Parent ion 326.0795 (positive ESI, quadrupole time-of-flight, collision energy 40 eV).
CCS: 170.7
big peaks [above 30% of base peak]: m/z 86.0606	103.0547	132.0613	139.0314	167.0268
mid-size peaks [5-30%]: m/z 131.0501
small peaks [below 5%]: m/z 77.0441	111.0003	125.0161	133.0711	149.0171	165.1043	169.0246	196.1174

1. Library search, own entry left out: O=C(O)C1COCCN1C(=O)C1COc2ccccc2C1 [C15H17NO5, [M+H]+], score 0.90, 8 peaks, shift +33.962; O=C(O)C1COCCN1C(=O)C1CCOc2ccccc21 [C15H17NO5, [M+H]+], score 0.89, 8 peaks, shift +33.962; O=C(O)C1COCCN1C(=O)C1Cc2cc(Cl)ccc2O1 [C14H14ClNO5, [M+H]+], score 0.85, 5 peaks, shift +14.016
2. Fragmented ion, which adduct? [M+H]+
3. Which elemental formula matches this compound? C15H16ClNO5
4. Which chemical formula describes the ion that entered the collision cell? C15H17ClNO5+
5. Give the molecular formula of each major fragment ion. 167.0268 C9H8ClO+; 139.0314 C8H8Cl+; 86.0606 C4H8NO+
6. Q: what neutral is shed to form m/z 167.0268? C6H9NO4
7. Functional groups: carboxylic acid; amide; benzene ring; morpholine; aryl chloride
8. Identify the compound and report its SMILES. O=C(O)C1COCCN1C(=O)C1COc2ccc(Cl)cc2C1
